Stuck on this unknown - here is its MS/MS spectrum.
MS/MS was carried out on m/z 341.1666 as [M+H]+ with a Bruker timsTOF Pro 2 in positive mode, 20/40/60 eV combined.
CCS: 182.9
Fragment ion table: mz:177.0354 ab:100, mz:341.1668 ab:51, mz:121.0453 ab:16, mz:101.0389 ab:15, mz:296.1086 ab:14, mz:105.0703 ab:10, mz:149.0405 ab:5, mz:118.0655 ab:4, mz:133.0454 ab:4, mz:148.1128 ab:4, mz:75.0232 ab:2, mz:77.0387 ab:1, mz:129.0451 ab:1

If [M+H]+ is correct, the neutral compound is 341.1666 - 1.0073 = 340.1593 Da.
Mass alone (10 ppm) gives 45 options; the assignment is C20H21FN2O2, error +1.8 ppm, RDBE 11.
Interpretation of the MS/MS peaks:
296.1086 C18H15FNO2+, loss of dimethylamine or ethylamine (C2H7N)
177.0354 C10H6FO2+, loss of C10H16N2
149.0405 C9H6FO+, loss of C11H16N2O
121.0453 C8H6F+, loss of C12H16N2O2
118.0655 C8H8N+, loss of C12H14FNO2
105.0703 C8H9+, loss of C12H13FN2O2
101.0389 C8H5+, loss of C12H17FN2O2
Annotated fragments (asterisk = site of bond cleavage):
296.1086 *Cc1ccccc1CNC(=O)c1oc2ccc(F)cc2c1C
177.0354 *C(=O)c1oc2ccc(F)cc2c1C
149.0405 *c1oc2ccc(F)cc2c1C
105.0703 *Cc1ccccc1C*
Verdict: Cc1c(C(=O)NCc2ccccc2CN(C)C)oc2ccc(F)cc12 (formula C20H21FN2O2).
Isomeric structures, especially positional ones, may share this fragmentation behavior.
